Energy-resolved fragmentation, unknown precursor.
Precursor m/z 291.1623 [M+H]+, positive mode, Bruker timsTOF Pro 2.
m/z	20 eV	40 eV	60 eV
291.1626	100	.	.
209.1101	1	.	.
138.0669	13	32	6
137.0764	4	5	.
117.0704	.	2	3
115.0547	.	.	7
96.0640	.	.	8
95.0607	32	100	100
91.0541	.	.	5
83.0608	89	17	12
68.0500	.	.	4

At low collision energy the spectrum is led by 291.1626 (C15H20FN4O+); at high energy, 95.0607 (C5H7N2+) takes over.
Fragments: 138.0669 C6H8N3O+; 95.0607 C5H7N2+; 83.0608 C4H7N2+
Formula: C15H19FN4O
Smiles: c1(CCNC(=O)NCc2cnn(C)c2)ccc(F)cc1C
